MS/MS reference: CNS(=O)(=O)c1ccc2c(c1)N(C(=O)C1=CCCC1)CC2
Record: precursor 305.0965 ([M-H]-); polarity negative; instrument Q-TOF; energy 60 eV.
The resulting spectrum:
mass/charge  height       Ion
181.0191     5            C8H7NO2S-
134.0618     7            C8H8NO-
117.0619     13
117.0582     100          C8H7N-
116.0495     15           C8H6N-
93.9958      54           CH4NO2S-
63.9617      48           O2S-
Ion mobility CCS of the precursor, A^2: 172.0
